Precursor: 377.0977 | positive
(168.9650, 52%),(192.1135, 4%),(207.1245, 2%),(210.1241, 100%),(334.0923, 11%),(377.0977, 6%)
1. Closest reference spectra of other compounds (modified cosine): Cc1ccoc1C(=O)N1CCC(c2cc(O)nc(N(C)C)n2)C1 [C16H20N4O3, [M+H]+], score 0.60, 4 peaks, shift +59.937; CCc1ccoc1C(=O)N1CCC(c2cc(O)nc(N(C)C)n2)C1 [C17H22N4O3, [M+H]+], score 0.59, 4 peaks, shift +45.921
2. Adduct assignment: [M+H]+
3. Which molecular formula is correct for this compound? C17H21BrN4O
4. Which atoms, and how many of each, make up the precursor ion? C17H22BrN4O+
5. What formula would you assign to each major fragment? 192.1135 C10H14N3O+; 168.9650 C7H6Br+
6. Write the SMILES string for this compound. CCCN1CCn2cc(C(=O)NCc3ccc(Br)cc3)nc2C1
7. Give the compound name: N-[(4-BROMOPHENYL)METHYL]-7-PROPYL-5H,6H,7H,8H-IMIDAZO[1,2-A]PYRAZINE-2-CARBOXAMIDE
8. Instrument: Orbitrap ID-X
9. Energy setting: NCE 30%
